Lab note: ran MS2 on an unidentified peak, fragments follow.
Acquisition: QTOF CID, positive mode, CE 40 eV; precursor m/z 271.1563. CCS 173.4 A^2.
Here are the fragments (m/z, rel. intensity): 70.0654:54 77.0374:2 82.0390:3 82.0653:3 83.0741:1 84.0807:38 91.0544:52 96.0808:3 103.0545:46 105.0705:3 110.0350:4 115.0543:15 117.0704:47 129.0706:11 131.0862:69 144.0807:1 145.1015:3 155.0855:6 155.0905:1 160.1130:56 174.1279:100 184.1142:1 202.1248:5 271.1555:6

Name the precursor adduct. [M+H]+. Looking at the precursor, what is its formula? C15H19N4O+. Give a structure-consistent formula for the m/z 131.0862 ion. C10H11+. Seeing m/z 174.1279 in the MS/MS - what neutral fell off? C3H3N3O. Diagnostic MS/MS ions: 91.0544 = benzyl/tropylium, 84.0807 = tetrahydropyridinium (piperidine type). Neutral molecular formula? C15H18N4O. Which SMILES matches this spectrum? O=C(Cn1cncn1)N1CCC(c2ccccc2)CC1.
